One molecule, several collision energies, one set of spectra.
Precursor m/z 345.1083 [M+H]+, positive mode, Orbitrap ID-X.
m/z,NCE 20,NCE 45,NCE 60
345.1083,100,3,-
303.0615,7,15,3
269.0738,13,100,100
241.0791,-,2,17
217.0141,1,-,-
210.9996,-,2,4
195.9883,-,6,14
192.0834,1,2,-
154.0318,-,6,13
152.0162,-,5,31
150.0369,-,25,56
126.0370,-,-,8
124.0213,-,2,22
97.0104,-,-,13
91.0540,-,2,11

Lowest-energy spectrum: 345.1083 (C18H21N2OS2+) on top. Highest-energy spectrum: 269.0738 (C15H13N2OS+) on top.
{"fragments": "303.0615 C15H15N2OS2+, 269.0738 C15H13N2OS+, 241.0791 C14H13N2S+, 195.9883 C8H6NOS2+, 91.0540 C7H7+", "formula": "C18H20N2OS2", "smiles": "c1(-n2c(SCCC)nc3sc(C)c(C)c3c2=O)cccc(C)c1"}
